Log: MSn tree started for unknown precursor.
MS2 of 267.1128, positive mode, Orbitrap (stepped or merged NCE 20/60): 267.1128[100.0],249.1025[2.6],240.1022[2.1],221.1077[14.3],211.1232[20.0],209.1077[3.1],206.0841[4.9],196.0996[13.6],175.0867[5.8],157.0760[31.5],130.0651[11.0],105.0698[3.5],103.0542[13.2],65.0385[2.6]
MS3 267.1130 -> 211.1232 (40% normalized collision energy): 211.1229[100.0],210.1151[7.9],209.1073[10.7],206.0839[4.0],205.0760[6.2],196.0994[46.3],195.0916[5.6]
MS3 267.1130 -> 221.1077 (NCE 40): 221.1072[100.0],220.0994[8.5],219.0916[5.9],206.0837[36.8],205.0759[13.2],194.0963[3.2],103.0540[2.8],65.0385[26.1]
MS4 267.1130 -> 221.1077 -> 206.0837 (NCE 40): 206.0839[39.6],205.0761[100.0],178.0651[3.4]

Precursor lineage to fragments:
C16H15N2O2+ -(C2O2)-> C14H15N2+
C16H15N2O2+ -(CH2O2)-> C15H13N2+ -(CH3)-> C14H10N2+
Q: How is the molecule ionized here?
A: [M+H]+
Q: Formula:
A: C16H14N2O2
Q: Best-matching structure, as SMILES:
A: c1(C)cc2nc(-c3ccc(O)c(O)c3)cnc2cc1C
Q: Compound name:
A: Tyrphostin AG1433
